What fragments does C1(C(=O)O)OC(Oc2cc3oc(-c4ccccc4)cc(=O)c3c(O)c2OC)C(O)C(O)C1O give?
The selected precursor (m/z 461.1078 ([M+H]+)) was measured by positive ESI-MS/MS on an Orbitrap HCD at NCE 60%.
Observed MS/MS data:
STRONG (above 30% of base peak) | 270.0534
MEDIUM (5-30%) | 285.0770
WEAK (below 5%) | 168.0055 186.0164
